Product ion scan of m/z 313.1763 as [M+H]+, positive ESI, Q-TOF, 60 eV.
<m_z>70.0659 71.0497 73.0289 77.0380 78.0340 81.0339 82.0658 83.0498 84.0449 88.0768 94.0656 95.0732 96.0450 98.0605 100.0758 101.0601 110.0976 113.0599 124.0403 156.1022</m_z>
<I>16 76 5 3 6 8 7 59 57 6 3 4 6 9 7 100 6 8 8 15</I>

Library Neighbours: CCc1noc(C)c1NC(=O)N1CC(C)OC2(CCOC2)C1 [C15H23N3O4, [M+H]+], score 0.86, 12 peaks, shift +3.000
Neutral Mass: 312.1685
Formula: C15H24N2O5
Precursor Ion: C15H25N2O5+
Fragments: 156.1022 C8H14NO2+, 124.0403 C6H6NO2+, 101.0601 C5H9O2+, 98.0605 C5H8NO+, 84.0449 C4H6NO+, 83.0498 C5H7O+, 71.0497 C4H7O+, 70.0659 C4H8N+
Diagnostic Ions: 100.0758 = methylene-morpholinium
Smiles: COC(=O)C1(CNC(=O)N2CC(C)OC3(CCOC3)C2)CC1
